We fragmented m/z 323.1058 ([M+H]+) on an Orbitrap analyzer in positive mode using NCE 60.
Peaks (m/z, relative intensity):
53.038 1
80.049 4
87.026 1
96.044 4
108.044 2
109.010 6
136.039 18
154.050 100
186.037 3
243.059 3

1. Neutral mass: 322.0987
2. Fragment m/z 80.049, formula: C5H6N+
3. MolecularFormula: C15H18N2O4S
4. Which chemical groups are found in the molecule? amide; alcohol; pyridine; thiophene
5. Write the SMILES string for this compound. Cn1cccc(C(=O)NCC(OCCO)c2cccs2)c1=O
